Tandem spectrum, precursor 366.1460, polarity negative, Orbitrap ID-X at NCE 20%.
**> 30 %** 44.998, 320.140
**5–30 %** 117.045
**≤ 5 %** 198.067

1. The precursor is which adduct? [M+HCOO]-
2. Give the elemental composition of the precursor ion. C20H20N3O4-
3. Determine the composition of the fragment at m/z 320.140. C19H18N3O2-
4. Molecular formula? C19H19N3O2
5. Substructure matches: amide; benzene ring; imidazole
6. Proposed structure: O=C(Cn1cnc2ccccc21)NCC1Cc2ccccc2CO1
